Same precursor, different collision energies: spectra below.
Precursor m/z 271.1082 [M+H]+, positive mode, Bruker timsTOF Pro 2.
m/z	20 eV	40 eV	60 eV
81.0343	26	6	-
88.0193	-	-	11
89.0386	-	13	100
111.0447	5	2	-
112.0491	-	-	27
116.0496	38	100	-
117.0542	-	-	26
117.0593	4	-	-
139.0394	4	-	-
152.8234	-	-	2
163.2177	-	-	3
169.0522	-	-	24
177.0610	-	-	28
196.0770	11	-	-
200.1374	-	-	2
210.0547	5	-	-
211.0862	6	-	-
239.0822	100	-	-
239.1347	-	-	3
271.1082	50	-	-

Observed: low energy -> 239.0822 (C14H11N2O2+) base peak; high energy -> 89.0386 (C7H5+) base peak.
Q: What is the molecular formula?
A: C15H14N2O3
Q: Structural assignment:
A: COCc1ccc(C(=O)NCc2ccc(C#N)cc2)o1
